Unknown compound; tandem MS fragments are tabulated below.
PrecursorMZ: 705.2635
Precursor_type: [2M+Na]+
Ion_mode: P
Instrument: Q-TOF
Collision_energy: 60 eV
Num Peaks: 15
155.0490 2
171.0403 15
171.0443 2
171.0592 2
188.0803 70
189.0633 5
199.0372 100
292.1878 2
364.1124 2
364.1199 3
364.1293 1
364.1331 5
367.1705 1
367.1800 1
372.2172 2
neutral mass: 341.1376
precursor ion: C36H38N6NaO8+
fragments: 199.0372 C10H8NaO3+, 188.0803 C8H11N3NaO+
formula: C18H19N3O4
rdbe: 11
groups: carboxylic acid; amide; benzene ring; pyrazole
smiles: O=C(NC(C(=O)O)c1ccc2c(c1)CCO2)c1n[nH]c2c1CCCC2
